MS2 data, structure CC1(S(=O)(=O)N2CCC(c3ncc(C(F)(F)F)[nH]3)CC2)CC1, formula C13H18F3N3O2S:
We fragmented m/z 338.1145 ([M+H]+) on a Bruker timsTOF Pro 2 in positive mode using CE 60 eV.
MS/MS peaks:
m/z 82.0661:100;143.0423:84;163.0484:82;112.0224:64;117.0268:39;137.0326:25;80.0505:21;78.0349:14;157.0580:14;136.1125:14;183.0735:14;175.0479:13.
CCS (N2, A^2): 169.8
